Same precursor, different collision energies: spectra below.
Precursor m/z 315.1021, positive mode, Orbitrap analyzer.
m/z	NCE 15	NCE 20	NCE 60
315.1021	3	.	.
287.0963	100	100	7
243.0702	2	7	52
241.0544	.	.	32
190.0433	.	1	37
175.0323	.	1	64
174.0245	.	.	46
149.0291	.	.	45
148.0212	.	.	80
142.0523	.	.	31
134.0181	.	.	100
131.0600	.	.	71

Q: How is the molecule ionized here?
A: [M+H]+
Q: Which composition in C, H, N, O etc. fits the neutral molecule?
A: C14H14N6OS
Q: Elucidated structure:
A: n1(-c2cccc(-c3csc(N4CCOCC4)n3)c2)cnnn1
